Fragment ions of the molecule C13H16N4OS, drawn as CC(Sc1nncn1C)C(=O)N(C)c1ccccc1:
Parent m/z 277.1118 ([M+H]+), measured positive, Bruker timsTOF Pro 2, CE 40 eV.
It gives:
mz,intensity,formula
134.0973,100,C9H12N+
142.0444,80,C5H8N3S+
105.0707,38,
119.0739,27,C8H9N+
162.0919,18,C10H12NO+
106.0673,17,
170.0388,17,C6H8N3OS+
116.0286,10,C3H6N3S+
118.0661,8,C8H8N+
104.0505,6,C7H6N+
132.0818,6,C9H10N+
77.0399,5,C6H5+
103.0550,5,
84.0567,3,C3H6N3+
79.0554,3,C6H7+
108.0814,3,C7H10N+
160.0766,3,C10H10NO+
134.0605,2,C8H8NO+
CCS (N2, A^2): 161.1
